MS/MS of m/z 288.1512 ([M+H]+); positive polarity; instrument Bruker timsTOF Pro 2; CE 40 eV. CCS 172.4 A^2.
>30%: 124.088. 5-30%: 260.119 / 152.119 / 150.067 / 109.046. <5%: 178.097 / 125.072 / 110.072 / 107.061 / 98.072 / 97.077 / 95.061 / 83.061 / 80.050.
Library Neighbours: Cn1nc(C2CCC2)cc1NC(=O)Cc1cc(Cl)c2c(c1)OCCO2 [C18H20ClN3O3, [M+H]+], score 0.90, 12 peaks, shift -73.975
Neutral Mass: 287.1434
Formula: C16H18FN3O
Neutral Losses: C2H4 (ethylene) to 260.119
Diagnostic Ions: 109.046 = fluorobenzyl
Smiles: Cn1nc(C2CCC2)cc1NC(=O)Cc1cccc(F)c1
